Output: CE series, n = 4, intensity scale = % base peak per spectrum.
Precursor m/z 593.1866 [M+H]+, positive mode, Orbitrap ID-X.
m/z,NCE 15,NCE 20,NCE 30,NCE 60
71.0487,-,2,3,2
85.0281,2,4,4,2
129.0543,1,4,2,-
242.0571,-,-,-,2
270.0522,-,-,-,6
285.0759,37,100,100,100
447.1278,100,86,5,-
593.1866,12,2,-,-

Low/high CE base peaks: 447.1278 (C22H23O10+) / 285.0759 (C16H13O5+).
{"formula": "C28H32O14", "name": "Linarin", "smiles": "COc1ccc(-c2cc(=O)c3c(O)cc(OC4OC(COC5OC(C)C(O)C(O)C5O)C(O)C(O)C4O)cc3o2)cc1", "reported_from": "Buddleja officinalis, Cirsium japonicum, among others"}
